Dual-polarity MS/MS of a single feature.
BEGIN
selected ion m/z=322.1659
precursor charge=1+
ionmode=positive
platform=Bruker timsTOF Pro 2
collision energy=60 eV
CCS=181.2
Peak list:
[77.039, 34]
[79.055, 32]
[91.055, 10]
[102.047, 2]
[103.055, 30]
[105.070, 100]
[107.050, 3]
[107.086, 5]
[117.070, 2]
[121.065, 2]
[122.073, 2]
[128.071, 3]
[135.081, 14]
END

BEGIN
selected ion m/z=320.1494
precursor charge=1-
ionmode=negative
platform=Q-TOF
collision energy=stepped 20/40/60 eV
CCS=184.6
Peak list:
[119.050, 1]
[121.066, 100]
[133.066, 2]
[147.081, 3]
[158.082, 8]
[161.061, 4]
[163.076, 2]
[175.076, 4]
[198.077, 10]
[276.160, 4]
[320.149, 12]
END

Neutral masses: 321.1586 from 322.1659 as [M+H]+, 321.1567 from 320.1494 as [M-H]-.
{"formula": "C17H23NO5", "fragments": "from the [M+H]+ precursor, 135.081 C9H11O+; 105.070 C8H9+; 103.055 C8H7+; 79.055 C6H7+; 77.039 C6H5+", "name": "2-[2-(2,4-dimethylphenoxy)-N-(oxan-4-yl)acetamido]acetic acid", "smiles": "Cc1ccc(OCC(=O)N(CC(=O)O)C2CCOCC2)c(C)c1"}
